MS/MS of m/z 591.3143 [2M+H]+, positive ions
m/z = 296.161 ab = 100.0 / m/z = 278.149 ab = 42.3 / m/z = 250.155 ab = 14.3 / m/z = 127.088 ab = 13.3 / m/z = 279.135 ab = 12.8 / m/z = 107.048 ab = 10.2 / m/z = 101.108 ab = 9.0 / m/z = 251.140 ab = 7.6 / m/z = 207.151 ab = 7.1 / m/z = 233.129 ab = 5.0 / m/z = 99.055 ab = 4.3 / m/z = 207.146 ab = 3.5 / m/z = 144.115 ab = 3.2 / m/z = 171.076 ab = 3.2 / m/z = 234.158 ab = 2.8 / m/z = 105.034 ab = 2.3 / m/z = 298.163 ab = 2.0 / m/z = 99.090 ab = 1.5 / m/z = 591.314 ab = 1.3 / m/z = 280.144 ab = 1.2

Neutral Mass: 295.1532
Formula: C14H21N3O4
Precursor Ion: C28H43N6O8+
Smiles: NC(=O)N1CCCN(C(=O)C2(C(=O)O)CC=CCC2)CC1
Instrument: Bruker timsTOF Pro 2
Collision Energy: stepped 20/40/60 eV
Ccs: 228.3
